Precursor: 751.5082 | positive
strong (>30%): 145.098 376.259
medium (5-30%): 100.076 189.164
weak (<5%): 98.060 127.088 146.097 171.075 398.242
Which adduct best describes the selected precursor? [2M+H]+. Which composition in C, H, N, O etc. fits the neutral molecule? C21H33N3O3. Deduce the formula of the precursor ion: C42H67N6O6+. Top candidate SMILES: C(=O)(NCCc1c(C)cc(C(C)(C)C)cc1C)N1CCC(O)(C(N)=O)CC1. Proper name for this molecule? N1-[2-(4-tert-butyl-2,6-dimethylphenyl)ethyl]-4-hydroxypiperidine-1,4-dicarboxamide. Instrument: Bruker timsTOF Pro 2. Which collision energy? 20/40/60 eV combined. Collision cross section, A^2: 278.4.
